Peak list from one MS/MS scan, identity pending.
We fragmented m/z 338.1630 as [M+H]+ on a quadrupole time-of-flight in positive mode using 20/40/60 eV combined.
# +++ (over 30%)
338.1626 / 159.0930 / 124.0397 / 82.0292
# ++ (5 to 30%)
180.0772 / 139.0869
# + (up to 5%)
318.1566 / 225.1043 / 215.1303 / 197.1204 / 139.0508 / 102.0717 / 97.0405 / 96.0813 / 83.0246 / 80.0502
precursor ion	C15H21FN5O3+
formula	C15H20FN5O3
smiles	Cc1nnc(N2CC(F)CC2CN(C)C(=O)c2c(C)noc2C)o1
